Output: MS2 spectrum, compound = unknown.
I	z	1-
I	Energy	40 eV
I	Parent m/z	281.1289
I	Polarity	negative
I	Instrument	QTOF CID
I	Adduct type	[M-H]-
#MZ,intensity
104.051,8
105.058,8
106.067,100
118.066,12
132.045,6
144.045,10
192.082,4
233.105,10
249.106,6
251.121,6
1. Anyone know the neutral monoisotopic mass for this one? 282.1368
2. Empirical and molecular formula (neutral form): C17H18N2O2
3. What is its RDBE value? 10
4. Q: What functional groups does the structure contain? amide, benzene ring
5. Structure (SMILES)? O=C(NC1(c2ccccc2)COC1)c1[nH]ccc1C1CC1
